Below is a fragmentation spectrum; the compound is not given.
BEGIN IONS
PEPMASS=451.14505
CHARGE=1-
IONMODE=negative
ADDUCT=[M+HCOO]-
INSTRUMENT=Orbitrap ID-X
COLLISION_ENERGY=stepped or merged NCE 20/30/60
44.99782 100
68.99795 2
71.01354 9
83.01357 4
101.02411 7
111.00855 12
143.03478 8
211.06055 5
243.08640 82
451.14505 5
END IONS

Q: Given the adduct [M+HCOO]-, what is the neutral mass? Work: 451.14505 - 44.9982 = 406.1468 Da.
Exam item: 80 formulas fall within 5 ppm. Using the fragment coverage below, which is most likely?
C17H25F3N4S2 -1.0 ppm, 100%
C17H26O11 -1.6 ppm, 100%
C14H18N10O5 +1.7 ppm, 100%
Equal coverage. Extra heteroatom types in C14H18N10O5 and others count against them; C17H26O11 stands (-1.6 ppm, RDBE 5).
Proposed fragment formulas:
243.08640 C11H15O6-, loss of C7H12O7
143.03478 C6H7O4-, loss of C12H20O9
111.00855 C5H3O3-, loss of C13H24O10
71.01354 C3H3O2-, loss of C15H24O11
44.99782 CHO2-, loss of C17H26O11
The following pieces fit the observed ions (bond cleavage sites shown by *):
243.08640 *OC1OC=C(C(=O)OC)C2C(O)C(O)C(C)C12
71.01354 *C(O)C(*)CO
Annotated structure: 6beta-hydroxyloganin (C17H26O11), COC(=O)C1=COC(OC2OC(CO)C(O)C(O)C2O)C2C(C)C(O)C(O)C12
What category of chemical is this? Lipids and lipid-like molecules > Prenol lipids > Terpene glycosides
